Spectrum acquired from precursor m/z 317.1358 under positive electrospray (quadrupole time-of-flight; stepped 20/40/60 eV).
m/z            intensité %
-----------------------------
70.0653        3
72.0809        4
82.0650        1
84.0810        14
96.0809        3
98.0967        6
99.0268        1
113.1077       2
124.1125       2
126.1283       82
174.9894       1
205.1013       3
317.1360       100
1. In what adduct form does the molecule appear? [M+H]+
2. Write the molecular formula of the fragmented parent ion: C14H25N2O2S2+
3. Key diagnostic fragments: 84.0810 = tetrahydropyridinium (piperidine type)
4. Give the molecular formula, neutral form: C14H24N2O2S2
5. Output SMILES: N1(CCC)CCC(NS(=O)(=O)c2ccc(CC)s2)CC1
